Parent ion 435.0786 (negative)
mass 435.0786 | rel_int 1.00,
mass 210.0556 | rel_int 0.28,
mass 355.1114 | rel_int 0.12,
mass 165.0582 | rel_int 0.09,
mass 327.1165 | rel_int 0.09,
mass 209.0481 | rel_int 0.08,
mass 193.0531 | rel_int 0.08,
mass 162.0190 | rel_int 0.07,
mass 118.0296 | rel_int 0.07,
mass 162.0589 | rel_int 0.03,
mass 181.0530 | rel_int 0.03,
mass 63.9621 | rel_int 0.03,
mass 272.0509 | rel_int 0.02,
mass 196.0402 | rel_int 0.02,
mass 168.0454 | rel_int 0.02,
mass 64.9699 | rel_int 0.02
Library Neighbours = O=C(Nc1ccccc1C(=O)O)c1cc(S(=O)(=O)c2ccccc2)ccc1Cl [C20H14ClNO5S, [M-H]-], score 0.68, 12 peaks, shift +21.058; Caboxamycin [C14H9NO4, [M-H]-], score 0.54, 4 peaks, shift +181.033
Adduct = [M-H]-
Candidate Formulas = C20H21ClN2O5S (-0.2 ppm), C14H20ClF3N2O8 (-0.3 ppm), C13H18ClF5N6OS (-2.9 ppm), C19H24ClF2O3PS (+4.2 ppm), C24H13ClN6O (+4.4 ppm); 166 CHNOPSFCl formulas within 5 ppm
Formula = C20H21ClN2O5S
Name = 2-[5-(Azepane-1-sulfonyl)-2-chloro-benzoylamino]-benzoic acid
Smiles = O=C(Nc1ccccc1C(=O)O)c1cc(S(=O)(=O)N2CCCCCC2)ccc1Cl
Instrument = Orbitrap ID-X
Collision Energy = merged NCE 20/45/60
